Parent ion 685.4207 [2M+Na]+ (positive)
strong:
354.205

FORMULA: C20H29NO3
INSTRUMENT: Bruker timsTOF Pro 2
COLLISION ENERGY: 20/40/60 eV combined
CCS: 285.3
